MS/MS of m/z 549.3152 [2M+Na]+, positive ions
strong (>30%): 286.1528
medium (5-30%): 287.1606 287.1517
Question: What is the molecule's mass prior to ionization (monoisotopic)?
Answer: 263.1634
Question: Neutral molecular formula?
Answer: C14H21N3O2
Question: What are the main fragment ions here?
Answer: 286.1528 C14H21N3NaO2+
Question: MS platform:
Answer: Bruker timsTOF Pro 2
Question: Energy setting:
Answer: stepped 20/40/60 eV
Question: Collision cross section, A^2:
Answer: 244.2
